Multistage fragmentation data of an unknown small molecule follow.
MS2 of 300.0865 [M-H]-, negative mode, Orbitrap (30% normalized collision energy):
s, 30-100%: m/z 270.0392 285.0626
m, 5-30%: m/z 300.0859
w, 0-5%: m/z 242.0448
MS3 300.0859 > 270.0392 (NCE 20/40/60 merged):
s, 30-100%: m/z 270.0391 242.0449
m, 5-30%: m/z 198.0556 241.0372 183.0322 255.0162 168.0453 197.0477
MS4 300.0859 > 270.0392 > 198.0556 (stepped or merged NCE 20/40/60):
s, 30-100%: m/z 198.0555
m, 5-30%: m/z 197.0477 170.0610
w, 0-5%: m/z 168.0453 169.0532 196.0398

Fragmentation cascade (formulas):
C16H14NO5- -(C2H6)-> C14H8NO5-
FORMULA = C16H15NO5
SMILES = COc1cc2c(c(O)c1OC)c(=O)c1cccc(O)c1n2C
NAME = 1,5-dihydroxy-2,3-dimethoxy-10-methyl-9-acridone
MAIN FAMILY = Rutaceae
